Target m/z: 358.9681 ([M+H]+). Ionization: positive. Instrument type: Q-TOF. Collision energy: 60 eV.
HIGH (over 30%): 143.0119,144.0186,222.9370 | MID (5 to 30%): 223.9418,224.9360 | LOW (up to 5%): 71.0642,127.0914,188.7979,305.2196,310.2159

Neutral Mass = 357.9598
Precursor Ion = C10H11BrF3N2O2S+
Fragments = 222.9370 C7H3BrF3+, 144.0186 C7H3F3+
Formula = C10H10BrF3N2O2S
Rdbe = 5
Groups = secondary amine, sulfonamide, benzene ring, trifluoromethyl, aryl bromide
Smiles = O=S(=O)(NC1CNC1)c1ccc(Br)cc1C(F)(F)F
